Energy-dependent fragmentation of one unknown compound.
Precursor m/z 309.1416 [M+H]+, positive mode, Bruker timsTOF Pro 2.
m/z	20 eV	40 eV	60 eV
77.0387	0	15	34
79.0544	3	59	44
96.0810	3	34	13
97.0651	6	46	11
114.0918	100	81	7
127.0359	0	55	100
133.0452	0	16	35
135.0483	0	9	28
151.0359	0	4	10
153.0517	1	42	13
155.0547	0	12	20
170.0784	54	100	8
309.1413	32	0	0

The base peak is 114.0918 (C6H12NO+) when the collision energy is low and 127.0359 (C7H5F2+) when it is high.
Which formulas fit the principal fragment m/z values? 170.0784 C9H10F2N+; 155.0547 C8H7F2N+; 153.0517 C9H7F2+; 135.0483 C8H6FN+; 133.0452 C9H6F+; 127.0359 C7H5F2+; 114.0918 C6H12NO+; 97.0651 C6H9O+
Molecular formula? C16H18F2N2O2
Structure, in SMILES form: O=C(NC1CC2CCC1O2)NC1CC1c1c(F)cccc1F
